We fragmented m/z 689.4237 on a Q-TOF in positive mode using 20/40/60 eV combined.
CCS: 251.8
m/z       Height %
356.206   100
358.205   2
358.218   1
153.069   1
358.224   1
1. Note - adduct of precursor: [2M+Na]+
2. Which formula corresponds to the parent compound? C17H27N5O2
3. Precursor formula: C34H54N10NaO4+
4. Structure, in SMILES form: Cc1nn(C(C)(C)C)cc1C(C)NC(=O)NCc1c(C)noc1C
